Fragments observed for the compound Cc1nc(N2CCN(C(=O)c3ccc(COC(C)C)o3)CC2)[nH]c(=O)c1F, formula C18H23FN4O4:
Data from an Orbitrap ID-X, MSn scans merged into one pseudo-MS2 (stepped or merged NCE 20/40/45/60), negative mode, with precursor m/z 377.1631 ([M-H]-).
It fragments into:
(194.0733 1.00) (C9H9FN3O-)|(67.0301 0.59)|(168.0577 0.43) (C7H7FN3O-)|(377.1628 0.28) (C18H22FN4O4-)|(41.9982 0.13) (CNO-)|(65.9984 0.10)|(93.0458 0.08) (C5H5N2-)|(111.0001 0.07) (C4FN2O-)
